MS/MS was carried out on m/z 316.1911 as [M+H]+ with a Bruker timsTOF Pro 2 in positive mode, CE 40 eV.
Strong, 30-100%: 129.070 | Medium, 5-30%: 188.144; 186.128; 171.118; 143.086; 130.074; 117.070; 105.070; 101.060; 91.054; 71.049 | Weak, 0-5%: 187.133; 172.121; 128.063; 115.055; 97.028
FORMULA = C19H25NO3
GROUPS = amide, methoxy, benzene ring
SMILES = COC1(C(=O)N2Cc3ccccc3C3(CCCC3)C2)CCOC1
NAME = 2'-(3-methoxyoxolane-3-carbonyl)-2',3'-dihydro-1'H-spiro[cyclopentane-1,4'-isoquinoline]
